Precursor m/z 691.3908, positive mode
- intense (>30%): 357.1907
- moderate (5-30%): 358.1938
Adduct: [2M+Na]+
Neutral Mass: 334.2005
Formula: C17H26N4O3
Instrument: Bruker timsTOF Pro 2
Collision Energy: 40 eV
Ccs: 270.9
